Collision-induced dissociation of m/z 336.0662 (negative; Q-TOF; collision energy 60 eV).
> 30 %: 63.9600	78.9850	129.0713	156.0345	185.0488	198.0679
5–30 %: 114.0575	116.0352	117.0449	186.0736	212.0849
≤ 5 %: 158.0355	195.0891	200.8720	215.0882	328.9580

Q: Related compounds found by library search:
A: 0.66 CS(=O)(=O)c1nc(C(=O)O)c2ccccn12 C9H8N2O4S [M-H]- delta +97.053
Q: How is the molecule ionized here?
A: [M-H]-
Q: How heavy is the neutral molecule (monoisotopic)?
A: 337.0732
Q: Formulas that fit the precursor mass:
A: C12H9F2N7O3 (-0.1 ppm), C14H15N3O5S (+0.7 ppm), C17H12ClN5O (+1.3 ppm), C16H16ClNO5 (+5.3 ppm), C18H7N7O (+6.7 ppm); 93 CHNOPSFCl formulas within 10 ppm
Q: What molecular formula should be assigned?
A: C14H15N3O5S
Q: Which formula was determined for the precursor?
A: C14H14N3O5S-
Q: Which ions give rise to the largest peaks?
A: 198.0679 C11H8N3O-, 117.0449 C7H5N2-, 116.0352 C4H6NO3-, 114.0575 C5H8NO2-, 78.9850 CH3O2S-
Q: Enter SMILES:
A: CS(=O)(=O)c1nc(C(=O)N2CCCC2C(=O)O)c2ccccn12
